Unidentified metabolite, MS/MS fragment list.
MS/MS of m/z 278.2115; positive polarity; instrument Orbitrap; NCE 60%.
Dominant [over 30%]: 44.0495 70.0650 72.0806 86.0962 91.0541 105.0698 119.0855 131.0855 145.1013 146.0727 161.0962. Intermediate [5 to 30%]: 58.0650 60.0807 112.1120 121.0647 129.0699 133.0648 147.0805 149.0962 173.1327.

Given [M+H]+, one obtains M = 278.2115 - 1.0073 = 277.2042 Da.
Got 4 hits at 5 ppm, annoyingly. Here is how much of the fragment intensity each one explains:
C17H27NO2 +0.2 ppm, 98%
C10H27N7S -2.3 ppm, 33%
C12H28ClN5 +3.2 ppm, 35%
C14H28FNO3 -4.0 ppm, 33%
Second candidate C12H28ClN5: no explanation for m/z 173.1327. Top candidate C17H27NO2: C13H17+.
Of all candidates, C17H27NO2 explains the product ions best (+0.2 ppm, RDBE 5).
Interpretation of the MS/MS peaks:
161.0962 C11H13O+, loss of C6H15NO
145.1013 C11H13+, loss of C6H15NO2
131.0855 C10H11+, loss of C7H17NO2
105.0698 C8H9+, loss of C9H19NO2
72.0806 C4H10N+, loss of C13H18O2
70.0650 C4H8N+, loss of C13H20O2
44.0495 C2H6N+, loss of C15H22O2
Likely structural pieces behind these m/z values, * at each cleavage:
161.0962 *COc1ccc(C)c2c1CCC2
131.0855 *c1ccc(C)c2c1CCC2
Confirmed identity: Zenidolol, C17H27NO2, Cc1ccc(OCC(O)C(C)NC(C)C)c2c1CCC2
Ontology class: Indanes
